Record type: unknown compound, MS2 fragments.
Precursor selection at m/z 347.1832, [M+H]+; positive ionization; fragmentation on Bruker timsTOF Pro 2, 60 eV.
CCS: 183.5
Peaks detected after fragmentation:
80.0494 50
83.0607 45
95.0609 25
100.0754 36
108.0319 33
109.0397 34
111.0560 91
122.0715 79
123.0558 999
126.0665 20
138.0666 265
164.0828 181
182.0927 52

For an [M+H]+ ion, the uncharged species has mass 347.1832 - 1.0073 = 346.1759 Da.
49 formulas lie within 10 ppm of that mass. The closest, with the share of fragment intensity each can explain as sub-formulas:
C13H23FN6O4 -1.6 ppm, 100%
C16H22N6O3 +1.7 ppm, 100%
C15H26N2O7 +5.6 ppm, 100%
C16H22N6O3 and C15H26N2O7 tie on the fragments. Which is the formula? C16H22N6O3 (+1.7 ppm, RDBE 9).
Fragment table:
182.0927 C8H12N3O2+, loss of C8H11N3O
164.0828 C8H10N3O+, loss of C8H13N3O2
138.0666 C6H8N3O+, loss of C10H15N3O2
123.0558 C6H7N2O+, loss of C10H16N4O2
122.0715 C6H8N3+, loss of C10H15N3O3
111.0560 C5H7N2O+, loss of C11H16N4O2
80.0494 C5H6N+, loss of C11H17N5O3
So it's c1c(CC)n[nH]c1C(=O)N1CCOC(CNc2nccn(C)c2=O)C1, which fits C16H22N6O3.
